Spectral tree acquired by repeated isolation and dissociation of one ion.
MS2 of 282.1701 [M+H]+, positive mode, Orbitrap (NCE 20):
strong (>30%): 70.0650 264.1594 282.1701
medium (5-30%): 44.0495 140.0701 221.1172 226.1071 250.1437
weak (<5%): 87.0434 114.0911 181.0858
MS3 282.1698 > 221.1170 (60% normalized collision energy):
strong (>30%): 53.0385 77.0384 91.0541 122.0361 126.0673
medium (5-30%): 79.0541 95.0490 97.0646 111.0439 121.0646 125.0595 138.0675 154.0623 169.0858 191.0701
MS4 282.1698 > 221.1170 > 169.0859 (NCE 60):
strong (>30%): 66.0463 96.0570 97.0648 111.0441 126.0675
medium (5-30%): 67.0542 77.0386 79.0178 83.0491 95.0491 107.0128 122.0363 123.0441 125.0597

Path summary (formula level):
C15H24NO4+ -(C2H7NO)-> C13H17O3+ -(C4H4)-> C9H13O3+
Formula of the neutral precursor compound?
C15H23NO4
Which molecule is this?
1-methyl-4-(2,4,6-trimethoxyphenyl)piperidin-3-ol
SMILES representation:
COc1cc(OC)c(C2CCN(C)CC2O)c(OC)c1
